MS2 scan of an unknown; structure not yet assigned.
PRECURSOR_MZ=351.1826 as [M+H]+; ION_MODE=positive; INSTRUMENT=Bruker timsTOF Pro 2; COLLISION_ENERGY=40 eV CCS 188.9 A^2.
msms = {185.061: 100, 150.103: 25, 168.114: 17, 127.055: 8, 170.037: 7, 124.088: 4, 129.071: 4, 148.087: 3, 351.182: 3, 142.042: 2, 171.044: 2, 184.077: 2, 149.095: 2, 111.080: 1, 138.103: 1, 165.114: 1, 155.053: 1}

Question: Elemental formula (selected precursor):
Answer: C20H23N4O2+
Question: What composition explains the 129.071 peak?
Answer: C10H9+
Question: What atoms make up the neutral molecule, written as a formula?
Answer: C20H22N4O2
Question: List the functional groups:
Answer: amide; methoxy; benzene ring
Question: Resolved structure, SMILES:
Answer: CCc1nnc2n1CC(NC(=O)c1cc3ccccc3cc1OC)CC2
